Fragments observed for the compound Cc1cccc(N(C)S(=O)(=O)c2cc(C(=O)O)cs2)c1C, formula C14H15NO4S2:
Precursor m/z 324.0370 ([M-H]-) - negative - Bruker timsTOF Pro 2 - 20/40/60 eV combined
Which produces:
80.980 [11.0%] <C4HS->
130.067 [3.8%]
134.098 [100.0%] <C9H12N->
198.059 [22.3%] <C9H12NO2S->
